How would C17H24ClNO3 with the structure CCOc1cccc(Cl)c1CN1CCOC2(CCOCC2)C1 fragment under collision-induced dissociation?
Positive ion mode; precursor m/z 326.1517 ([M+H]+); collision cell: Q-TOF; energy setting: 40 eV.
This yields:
minor, below 5%:
116.062 [C9H8+]	115.055 [C9H7+]	113.016 [C6H6Cl+]	103.055 [C8H7+]	89.039 [C7H5+]	79.055 [C6H7+]	77.039 [C6H5+]
intermediate, 5-30%:
151.031 [C9H8Cl+]	141.047 [C8H10Cl+]	134.073	133.065 [C9H9O+]
dominant, above 30% of base peak:
169.042 [C9H10ClO+]	141.010 [C7H6ClO+]	125.016 [C7H6Cl+]	105.070 [C8H9+]
